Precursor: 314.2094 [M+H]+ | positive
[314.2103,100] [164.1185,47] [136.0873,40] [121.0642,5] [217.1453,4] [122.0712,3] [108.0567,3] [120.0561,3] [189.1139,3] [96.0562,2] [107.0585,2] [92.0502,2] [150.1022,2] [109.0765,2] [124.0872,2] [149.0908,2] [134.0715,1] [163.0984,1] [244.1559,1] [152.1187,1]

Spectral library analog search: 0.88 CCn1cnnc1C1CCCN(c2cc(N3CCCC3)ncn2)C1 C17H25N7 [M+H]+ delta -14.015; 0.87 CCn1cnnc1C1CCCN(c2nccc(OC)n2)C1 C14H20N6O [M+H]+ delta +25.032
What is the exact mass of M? 313.2015
What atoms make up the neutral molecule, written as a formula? C16H23N7
Which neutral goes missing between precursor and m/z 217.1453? C4H7N3
Top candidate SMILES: c1(C2CCCN(c3cc(NC4CC4)ncn3)C2)nncn1CC
MS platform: Bruker timsTOF Pro 2
Which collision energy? stepped 20/40/60 eV
CCS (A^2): 176.0
